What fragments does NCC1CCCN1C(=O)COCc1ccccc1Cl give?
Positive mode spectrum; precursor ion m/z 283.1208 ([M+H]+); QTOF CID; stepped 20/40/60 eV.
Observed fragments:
84.082:3 89.040:9 99.001:6 125.016:100 142.087:3 157.098:3 208.089:4 266.096:6 283.121:59
